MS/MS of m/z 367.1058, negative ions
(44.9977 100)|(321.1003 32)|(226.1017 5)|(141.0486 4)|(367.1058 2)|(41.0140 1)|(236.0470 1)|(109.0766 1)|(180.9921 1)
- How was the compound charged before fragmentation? [M+HCOO]-
- Monoisotopic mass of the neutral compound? 322.1075
- Possible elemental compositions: C10H20F2O9 (+0.2 ppm), C12H17F3N4OS (+0.2 ppm), C10H19F4N2O3P (+2.0 ppm), C9H16ClFN8O2 (+2.2 ppm), C15H16F2N4S (+3.8 ppm); 30 CHNOPSFCl formulas within 5 ppm
- Formula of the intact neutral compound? C12H17F3N4OS
- Major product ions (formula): 321.1003 C12H16F3N4OS-
- Best-matching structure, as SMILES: C(C)CNC(=O)C1CCCN(c2nc(C(F)(F)F)ns2)C1
- Instrument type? Orbitrap ID-X
- Energy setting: stepped or merged NCE 15/20/60
